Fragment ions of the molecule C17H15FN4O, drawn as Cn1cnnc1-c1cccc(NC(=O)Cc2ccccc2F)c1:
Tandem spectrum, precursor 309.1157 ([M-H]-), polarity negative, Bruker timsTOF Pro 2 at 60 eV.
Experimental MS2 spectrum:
109.0468/100[C7H6F-] 131.0353/9 131.0389/10 132.0457/24[C8H6NO-] 135.0228/5 158.0600/10 217.0792/5 232.0629/8 233.0717/55 245.0829/15[C15H9N4-]
